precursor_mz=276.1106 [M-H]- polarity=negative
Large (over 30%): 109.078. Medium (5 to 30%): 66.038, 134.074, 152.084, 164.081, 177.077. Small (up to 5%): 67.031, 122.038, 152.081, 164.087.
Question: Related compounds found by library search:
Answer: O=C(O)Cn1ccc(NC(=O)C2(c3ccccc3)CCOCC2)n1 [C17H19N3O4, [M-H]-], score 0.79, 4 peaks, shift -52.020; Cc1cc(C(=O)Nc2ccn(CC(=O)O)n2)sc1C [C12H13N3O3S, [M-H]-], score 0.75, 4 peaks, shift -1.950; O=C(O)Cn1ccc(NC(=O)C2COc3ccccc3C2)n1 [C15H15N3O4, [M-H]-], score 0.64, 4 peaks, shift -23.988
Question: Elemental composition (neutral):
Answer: C12H15N5O3
Question: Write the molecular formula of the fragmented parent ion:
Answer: C12H14N5O3-
Question: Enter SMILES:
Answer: CC(C)c1cc(C(=O)Nc2ccn(CC(=O)O)n2)n[nH]1
Question: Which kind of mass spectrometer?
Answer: Bruker timsTOF Pro 2
Question: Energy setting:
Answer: 40 eV
Question: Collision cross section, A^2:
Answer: 169.2
